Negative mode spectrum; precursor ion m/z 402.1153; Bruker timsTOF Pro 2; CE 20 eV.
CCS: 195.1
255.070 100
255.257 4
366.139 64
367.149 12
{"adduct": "[M+Cl]-", "formula": "C18H23ClFN3O2", "smiles": "O=C(Nc1ccc(F)c(Cl)c1)C1CCCN(C(=O)NC2CCCC2)C1", "name": "N3-(3-chloro-4-fluorophenyl)-N1-cyclopentylpiperidine-1,3-dicarboxamide"}
